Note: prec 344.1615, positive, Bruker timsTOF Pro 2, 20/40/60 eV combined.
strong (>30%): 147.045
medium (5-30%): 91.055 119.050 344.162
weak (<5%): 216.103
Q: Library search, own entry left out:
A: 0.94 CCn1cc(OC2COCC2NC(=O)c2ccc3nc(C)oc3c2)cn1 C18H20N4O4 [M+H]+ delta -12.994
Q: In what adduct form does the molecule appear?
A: [M+H]+
Q: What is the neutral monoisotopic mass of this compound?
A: 343.1532
Q: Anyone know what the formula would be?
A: C18H21N3O4
Q: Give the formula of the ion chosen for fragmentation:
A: C18H22N3O4+
Q: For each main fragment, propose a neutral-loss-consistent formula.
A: 147.045 C9H7O2+, 119.050 C8H7O+, 91.055 C7H7+
Q: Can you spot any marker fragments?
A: 91.055 = benzyl/tropylium
Q: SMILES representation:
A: CCn1cc(OC2COCC2NC(=O)c2ccc3c(c2)CCO3)cn1
Q: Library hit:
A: N-[(3S,4S)-4-[(1-ethyl-1H-pyrazol-4-yl)oxy]oxolan-3-yl]-2,3-dihydro-1-benzofuran-5-carboxamide
